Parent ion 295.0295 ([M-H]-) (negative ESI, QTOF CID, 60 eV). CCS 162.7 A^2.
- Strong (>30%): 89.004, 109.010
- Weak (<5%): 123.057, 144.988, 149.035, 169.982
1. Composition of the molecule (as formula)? C13H10ClFN2O3
2. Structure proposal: Cc1cc(NC(=O)c2cc(F)cc(Cl)c2O)c[nH]c1=O
